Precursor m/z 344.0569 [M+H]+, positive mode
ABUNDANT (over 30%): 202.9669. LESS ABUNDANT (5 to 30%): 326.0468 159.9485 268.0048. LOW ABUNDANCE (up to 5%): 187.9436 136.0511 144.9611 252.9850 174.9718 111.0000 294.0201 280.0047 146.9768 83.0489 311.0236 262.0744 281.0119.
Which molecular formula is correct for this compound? C14H15Cl2N3O3. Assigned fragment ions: 326.0468 C14H14Cl2N3O2+; 268.0048 C11H8Cl2N3O+; 202.9669 C8H5Cl2O2+. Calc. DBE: 8. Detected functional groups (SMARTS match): amide, methoxy, benzene ring, pyrazole, aryl chloride. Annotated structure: COCCn1ccc(NC(=O)c2cc(Cl)c(Cl)cc2OC)n1. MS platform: Bruker timsTOF Pro 2. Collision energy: 40 eV. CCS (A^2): 177.2.
